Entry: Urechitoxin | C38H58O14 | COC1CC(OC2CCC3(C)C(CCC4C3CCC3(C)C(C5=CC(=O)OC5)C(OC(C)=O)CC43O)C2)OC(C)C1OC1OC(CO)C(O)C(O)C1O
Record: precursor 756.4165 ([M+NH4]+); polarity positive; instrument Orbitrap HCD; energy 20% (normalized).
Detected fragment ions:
# Product m/z	Int. [%]	assignment
69.034	3	C4H5O+
95.049	8	C6H7O+
97.065	3	C6H9O+
113.060	100	C6H9O2+
145.050	6	C6H9O4+
145.086	56	C7H13O3+
189.076	3	C8H13O5+
337.216	4	C23H29O2+
355.228	14	C23H31O3+
373.238	57	C23H33O4+
415.250	3	C25H35O5+
433.259	34	C25H37O6+
